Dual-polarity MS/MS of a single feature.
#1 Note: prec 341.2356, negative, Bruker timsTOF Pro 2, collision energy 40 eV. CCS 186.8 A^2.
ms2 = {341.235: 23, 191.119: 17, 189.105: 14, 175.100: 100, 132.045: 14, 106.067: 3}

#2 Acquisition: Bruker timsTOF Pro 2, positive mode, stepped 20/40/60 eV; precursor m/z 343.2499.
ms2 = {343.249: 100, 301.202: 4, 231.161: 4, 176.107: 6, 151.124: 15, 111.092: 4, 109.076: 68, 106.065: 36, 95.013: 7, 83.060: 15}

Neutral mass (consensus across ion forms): 342.2429 from 341.2356 as [M-H]-; 342.2426 from 343.2499 as [M+H]+
Formula: C20H30N4O
Fragments: from the [M+H]+ precursor, 176.107 C11H14NO+, 151.124 C9H15N2+, 109.076 C6H9N2+, 106.065 C7H8N+, 83.060 C4H7N2+
Smiles: Cc1c(C(C)NCc2ccc(NC(=O)C(C)C)cc2)cnn1C(C)C
Name: 2-methyl-N-{4-[({1-[5-methyl-1-(propan-2-yl)-1H-pyrazol-4-yl]ethyl}amino)methyl]phenyl}propanamide
